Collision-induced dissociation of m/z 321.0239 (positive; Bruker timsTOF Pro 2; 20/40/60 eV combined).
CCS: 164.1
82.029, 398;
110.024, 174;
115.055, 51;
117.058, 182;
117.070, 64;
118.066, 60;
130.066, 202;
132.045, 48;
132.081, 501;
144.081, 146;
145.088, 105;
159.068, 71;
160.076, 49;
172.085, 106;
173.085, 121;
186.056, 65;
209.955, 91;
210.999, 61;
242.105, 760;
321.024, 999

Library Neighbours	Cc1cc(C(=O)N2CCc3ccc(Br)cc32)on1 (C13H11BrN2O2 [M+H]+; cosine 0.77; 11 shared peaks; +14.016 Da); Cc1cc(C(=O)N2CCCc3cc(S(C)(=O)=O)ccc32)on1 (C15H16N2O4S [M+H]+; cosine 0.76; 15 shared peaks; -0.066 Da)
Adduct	[M+H]+
Formula	C14H13BrN2O2
Fragments	242.105 C14H14N2O2+; 209.955 C8H5BrNO+; 159.068 C10H9NO+; 144.081 C10H10N+; 132.081 C9H10N+; 130.066 C9H8N+; 110.024 C5H4NO2+; 82.029 C4H4NO+
Smiles	Cc1cc(C(=O)N2CCCc3cc(Br)ccc32)on1
Name	6-bromo-1-(3-methyl-1,2-oxazole-5-carbonyl)-1,2,3,4-tetrahydroquinoline
